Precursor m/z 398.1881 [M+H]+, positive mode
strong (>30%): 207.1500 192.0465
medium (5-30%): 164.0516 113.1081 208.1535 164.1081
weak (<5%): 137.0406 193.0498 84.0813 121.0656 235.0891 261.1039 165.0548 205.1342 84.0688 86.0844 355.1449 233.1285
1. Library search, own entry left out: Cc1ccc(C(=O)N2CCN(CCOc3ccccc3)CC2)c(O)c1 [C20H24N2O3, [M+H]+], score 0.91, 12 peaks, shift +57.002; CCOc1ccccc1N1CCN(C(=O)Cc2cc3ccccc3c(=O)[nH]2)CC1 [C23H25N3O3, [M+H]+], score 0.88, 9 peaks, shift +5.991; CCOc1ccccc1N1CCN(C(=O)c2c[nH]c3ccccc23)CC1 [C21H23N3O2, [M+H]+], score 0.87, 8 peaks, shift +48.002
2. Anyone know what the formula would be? C22H24FN3O3
3. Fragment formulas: 192.0465 C10H7FNO2+, 164.0516 C9H7FNO+, 113.1081 C6H13N2+, 84.0813 C5H10N+
4. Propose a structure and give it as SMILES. COc1ccc(F)c2[nH]c(C(=O)N3CCN(CCOc4ccccc4)CC3)cc12
5. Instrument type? Bruker timsTOF Pro 2
6. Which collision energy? 40 eV
7. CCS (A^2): 206.2
